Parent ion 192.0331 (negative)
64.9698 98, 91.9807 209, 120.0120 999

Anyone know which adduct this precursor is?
[M-H]-
What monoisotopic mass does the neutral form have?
193.0409
Assigned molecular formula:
C6H11NO4S
Index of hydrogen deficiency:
2
Groups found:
carboxylic acid, sulfonamide
In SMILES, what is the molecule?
O=C(O)CCN1CCCS1(=O)=O
What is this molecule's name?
3-(1,1-dioxo-1,2-thiazolidin-2-yl)propanoic acid
MS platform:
Orbitrap ID-X
CE:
NCE 30%
